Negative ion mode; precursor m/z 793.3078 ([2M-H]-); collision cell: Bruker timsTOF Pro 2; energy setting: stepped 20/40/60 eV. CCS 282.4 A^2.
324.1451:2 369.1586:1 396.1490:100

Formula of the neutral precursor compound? C20H23N5O2S. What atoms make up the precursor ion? C40H45N10O4S2-.
